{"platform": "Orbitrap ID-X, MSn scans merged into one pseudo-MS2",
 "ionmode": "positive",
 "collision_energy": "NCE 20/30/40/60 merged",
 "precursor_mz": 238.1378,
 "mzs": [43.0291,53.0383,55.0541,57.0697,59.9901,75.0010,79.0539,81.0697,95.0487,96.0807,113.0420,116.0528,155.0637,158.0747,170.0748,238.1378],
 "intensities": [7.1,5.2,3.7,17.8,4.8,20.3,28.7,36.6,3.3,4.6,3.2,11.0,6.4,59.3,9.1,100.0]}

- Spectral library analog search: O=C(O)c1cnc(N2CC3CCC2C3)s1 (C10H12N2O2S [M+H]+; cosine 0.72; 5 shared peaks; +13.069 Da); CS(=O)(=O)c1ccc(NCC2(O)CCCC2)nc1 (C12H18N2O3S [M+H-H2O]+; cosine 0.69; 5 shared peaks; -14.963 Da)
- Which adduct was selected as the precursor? [M+H-H2O]+
- Computed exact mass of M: 255.1405
- Which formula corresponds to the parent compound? C12H21N3OS
- Interpreted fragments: 158.0747 C6H12N3S+, 81.0697 C6H9+, 79.0539 C6H7+
- Predicted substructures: alcohol
- What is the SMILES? CC(C)(C)c1nsc(NCC2(O)CCCC2)n1
